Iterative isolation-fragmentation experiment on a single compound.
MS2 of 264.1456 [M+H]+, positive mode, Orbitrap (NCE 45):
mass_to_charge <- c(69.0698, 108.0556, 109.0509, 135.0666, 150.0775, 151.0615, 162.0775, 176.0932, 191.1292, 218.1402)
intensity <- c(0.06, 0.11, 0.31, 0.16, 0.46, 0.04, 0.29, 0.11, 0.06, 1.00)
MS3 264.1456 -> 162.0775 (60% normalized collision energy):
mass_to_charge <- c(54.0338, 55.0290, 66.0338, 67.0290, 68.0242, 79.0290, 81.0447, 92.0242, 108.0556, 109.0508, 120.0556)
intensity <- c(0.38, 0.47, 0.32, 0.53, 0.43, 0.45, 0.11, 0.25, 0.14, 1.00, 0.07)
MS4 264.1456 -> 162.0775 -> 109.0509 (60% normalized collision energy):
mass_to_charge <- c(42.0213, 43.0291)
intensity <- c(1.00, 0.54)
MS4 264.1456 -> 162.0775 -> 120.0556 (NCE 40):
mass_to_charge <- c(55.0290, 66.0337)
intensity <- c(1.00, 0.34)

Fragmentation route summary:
C12H18N5O2+ -(C5H10O2)-> C7H8N5+ -(C3H3N)-> C4H5N4+
C12H18N5O2+ -(C5H10O2)-> C7H8N5+ -(CH2N2)-> C6H6N3+
1. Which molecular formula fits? C12H17N5O2
2. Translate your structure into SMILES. CCCCC(Nc1cc(C)nc2ncnn12)C(=O)O
